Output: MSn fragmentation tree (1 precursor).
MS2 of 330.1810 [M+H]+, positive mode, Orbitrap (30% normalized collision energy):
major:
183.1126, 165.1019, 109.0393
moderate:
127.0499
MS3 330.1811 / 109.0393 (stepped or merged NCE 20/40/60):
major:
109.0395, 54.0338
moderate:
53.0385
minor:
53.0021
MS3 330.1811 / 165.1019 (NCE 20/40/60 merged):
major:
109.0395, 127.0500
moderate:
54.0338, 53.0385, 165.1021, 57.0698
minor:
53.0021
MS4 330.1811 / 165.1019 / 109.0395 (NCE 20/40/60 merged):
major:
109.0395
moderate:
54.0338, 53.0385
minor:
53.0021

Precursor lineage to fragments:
C18H24N3O3+, minus C13H19NO2 gives C5H5N2O+
C18H24N3O3+, minus C9H11NO2 gives C9H13N2O+, minus C4H8 gives C5H5N2O+
1. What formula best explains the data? C18H23N3O3
2. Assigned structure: CCC(C)n1nc(C(=O)N2CCOc3ccc(OC)cc32)cc1C
3. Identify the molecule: 4-[1-(butan-2-yl)-5-methyl-1H-pyrazole-3-carbonyl]-6-methoxy-3,4-dihydro-2H-1,4-benzoxazine
